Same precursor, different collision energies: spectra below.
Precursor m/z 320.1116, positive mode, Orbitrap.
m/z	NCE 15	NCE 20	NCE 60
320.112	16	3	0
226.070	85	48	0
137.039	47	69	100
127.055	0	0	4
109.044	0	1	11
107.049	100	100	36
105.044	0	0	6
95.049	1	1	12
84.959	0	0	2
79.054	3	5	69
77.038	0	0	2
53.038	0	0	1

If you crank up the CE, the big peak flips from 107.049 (C7H7O+) to 137.039 (C8H6FO+).
1. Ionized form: [M+H]+
2. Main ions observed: 226.070 C11H13FNOS+, 137.039 C8H6FO+, 109.044 C7H6F+, 107.049 C7H7O+, 95.049 C6H7O+, 79.054 C6H7+
3. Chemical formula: C17H18FNO2S
4. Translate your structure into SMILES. Cc1ccc(C(=O)N2CCSC(c3ccco3)CC2)cc1F
